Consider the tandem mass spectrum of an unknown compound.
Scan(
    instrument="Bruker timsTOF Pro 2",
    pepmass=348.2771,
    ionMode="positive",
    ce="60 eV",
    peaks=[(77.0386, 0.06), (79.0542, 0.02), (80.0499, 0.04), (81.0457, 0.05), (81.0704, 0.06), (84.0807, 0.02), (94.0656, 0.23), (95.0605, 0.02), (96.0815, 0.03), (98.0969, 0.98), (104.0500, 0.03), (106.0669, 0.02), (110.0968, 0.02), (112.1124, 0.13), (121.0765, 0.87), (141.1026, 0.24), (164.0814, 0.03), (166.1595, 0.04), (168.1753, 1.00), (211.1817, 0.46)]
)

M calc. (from [M+H]+): 348.2771 - 1.0073 = 347.2698 Da
10 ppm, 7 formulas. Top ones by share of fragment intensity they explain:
C16H34FN5O2 +0.5 ppm, 70%
C17H38N3O2P -1.0 ppm, 70%
C19H33N5O +3.8 ppm, 98%
C16H37N5OS -5.9 ppm, 68%
Of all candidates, C19H33N5O explains the product ions best (+3.8 ppm, RDBE 6).
My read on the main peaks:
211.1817 C12H23N2O+, loss of C7H11N3
168.1753 C11H22N+, loss of C8H12N4O
141.1026 C7H13N2O+, loss of C12H21N3
121.0765 C7H9N2+, loss of C12H25N3O
98.0969 C6H12N+, loss of C13H22N4O
Substructures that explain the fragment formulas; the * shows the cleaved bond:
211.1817 *C(=O)NCC1CCN(CCC(C)C)CC1
168.1753 *CC1CCN(CCC(C)C)CC1
141.1026 *C(=O)NCC1CCN(*)CC1
121.0765 *C1CCc2cn[nH]c2C1
The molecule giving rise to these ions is CC(C)CCN1CCC(CNC(=O)NC2CCc3cn[nH]c3C2)CC1 (C19H33N5O).
Note: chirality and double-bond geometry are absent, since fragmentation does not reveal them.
